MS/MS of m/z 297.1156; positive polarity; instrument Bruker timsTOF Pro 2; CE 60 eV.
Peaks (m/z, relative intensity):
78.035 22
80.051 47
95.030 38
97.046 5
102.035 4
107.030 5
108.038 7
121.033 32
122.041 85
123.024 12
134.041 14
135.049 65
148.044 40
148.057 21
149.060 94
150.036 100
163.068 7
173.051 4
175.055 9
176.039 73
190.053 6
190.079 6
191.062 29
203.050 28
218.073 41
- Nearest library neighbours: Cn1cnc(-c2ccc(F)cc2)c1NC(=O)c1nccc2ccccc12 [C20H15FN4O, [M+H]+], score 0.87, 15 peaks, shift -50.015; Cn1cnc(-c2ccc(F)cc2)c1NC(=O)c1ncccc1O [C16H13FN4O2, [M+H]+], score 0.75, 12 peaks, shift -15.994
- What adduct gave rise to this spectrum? [M+H]+
- Formula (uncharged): C16H13FN4O
- Note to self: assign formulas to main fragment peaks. 218.073 C11H9FN3O+; 190.079 C10H9FN3+; 173.051 C10H6FN2+; 163.068 C9H8FN2+; 97.046 C6H6F+; 95.030 C6H4F+
- Contained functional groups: amide; benzene ring; pyridine; imidazole; aryl fluoride
- Predicted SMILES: Cn1cnc(-c2ccc(F)cc2)c1NC(=O)c1ccccn1
